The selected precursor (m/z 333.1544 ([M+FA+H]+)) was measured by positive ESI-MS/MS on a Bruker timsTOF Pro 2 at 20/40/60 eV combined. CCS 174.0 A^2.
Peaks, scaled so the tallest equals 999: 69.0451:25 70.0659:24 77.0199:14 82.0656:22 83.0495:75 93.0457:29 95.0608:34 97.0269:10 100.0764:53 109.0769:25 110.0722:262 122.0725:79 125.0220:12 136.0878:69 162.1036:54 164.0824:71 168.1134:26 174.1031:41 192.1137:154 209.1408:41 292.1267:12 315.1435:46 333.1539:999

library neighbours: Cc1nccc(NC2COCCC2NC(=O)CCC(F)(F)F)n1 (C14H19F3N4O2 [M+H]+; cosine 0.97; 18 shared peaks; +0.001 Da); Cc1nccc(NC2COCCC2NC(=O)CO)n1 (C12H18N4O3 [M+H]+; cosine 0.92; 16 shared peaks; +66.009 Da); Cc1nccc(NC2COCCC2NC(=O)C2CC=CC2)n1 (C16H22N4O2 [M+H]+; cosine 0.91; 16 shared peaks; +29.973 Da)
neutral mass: 286.1430
candidate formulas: C10H18F4N4O (-0.1 ppm), C8H23FN6S2 (+2.4 ppm), C15H18N4O2 (-4.7 ppm), C15H23FO2S (+4.8 ppm), C10H21F3N4S (-7.9 ppm); 24 CHNOPSFCl formulas within 10 ppm
formula: C15H18N4O2
fragments: 192.1137 C10H14N3O+, 174.1031 C10H12N3+, 164.0824 C8H10N3O+, 162.1036 C9H12N3+, 136.0878 C7H10N3+, 122.0725 C6H8N3+, 110.0722 C5H8N3+, 95.0608 C5H7N2+
rdbe: 9
smiles: CCOc1cc(N2CCC(Oc3cccnc3)C2)ncn1
